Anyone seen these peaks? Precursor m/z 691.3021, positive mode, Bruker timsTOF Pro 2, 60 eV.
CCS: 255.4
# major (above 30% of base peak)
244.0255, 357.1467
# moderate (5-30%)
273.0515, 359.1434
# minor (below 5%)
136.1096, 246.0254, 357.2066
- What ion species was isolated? [2M+Na]+
- Give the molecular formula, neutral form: C17H23ClN4O
- What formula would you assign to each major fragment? 273.0515 C11H11ClN4NaO+
- Top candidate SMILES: Cn1c(CNC(=O)N2CC(C)(C)C2(C)C)nc2cccc(Cl)c21
